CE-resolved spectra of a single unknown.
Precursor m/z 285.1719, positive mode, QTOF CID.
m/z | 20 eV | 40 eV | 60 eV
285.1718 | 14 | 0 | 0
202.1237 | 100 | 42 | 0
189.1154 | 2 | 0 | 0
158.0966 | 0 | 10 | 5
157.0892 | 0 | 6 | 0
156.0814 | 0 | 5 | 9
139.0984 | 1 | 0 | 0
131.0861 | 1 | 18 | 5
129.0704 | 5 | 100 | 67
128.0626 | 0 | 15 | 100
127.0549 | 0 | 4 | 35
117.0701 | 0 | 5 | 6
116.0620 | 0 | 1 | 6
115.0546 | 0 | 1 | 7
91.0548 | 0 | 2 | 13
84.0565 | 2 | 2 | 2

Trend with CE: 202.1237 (C13H16NO+) dominant early, 128.0626 (C10H8+) dominant late.
Adduct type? [M+H]+
Main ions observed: 202.1237 C13H16NO+, 158.0966 C11H12N+, 131.0861 C10H11+, 129.0704 C10H9+, 128.0626 C10H8+, 127.0549 C10H7+, 91.0548 C7H7+
Molecular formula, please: C16H20N4O
Structure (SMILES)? Cn1cnnc1CN1CCOC2(CCc3ccccc32)C1
